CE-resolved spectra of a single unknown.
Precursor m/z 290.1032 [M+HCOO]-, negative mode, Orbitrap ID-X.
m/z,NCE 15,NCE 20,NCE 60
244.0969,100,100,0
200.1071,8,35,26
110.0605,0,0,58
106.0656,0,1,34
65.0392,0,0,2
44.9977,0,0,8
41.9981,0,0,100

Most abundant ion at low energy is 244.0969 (C14H14NO3-); at high energy it is 41.9981 (CNO-).
Question: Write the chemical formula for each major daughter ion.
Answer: 244.0969 C14H14NO3-; 200.1071 C13H14NO-; 110.0605 C6H8NO-; 106.0656 C7H8N-; 41.9981 CNO-
Question: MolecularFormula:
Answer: C14H15NO3
Question: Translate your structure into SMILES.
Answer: Cc1ccc(NC(=O)C2CC=CC2)cc1C(=O)O
